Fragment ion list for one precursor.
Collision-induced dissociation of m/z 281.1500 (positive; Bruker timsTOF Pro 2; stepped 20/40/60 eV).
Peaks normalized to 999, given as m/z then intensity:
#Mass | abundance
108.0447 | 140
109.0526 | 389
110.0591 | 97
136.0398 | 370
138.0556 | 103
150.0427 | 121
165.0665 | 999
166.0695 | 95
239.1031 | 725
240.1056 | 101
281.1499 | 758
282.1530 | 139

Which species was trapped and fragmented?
[M+H]+
Empirical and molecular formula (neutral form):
C14H20N2O4
Give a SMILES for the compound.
CC(C)OC(=O)C(C)CNC(=O)c1ccc(=O)n(C)c1
